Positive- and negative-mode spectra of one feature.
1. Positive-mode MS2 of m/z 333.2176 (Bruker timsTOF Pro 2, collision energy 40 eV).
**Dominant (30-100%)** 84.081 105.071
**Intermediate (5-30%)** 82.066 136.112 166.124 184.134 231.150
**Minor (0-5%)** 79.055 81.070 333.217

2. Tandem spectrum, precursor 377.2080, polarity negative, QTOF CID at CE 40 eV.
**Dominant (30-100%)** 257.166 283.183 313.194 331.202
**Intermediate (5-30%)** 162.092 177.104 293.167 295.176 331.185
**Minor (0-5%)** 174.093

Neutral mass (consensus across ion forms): 332.2103 from 333.2176 as [M+H]+, 332.2098 from 377.2080 as [M+HCOO]-
1. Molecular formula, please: C19H28N2O3
2. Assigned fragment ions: from the [M+H]+ precursor, 231.150 C14H19N2O+, 166.124 C10H16NO+, 105.071 C8H9+, 84.081 C5H10N+, 82.066 C5H8N+
3. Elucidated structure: Cc1ccc(CNC(=O)CN2CCCC2C2COCCC2O)cc1
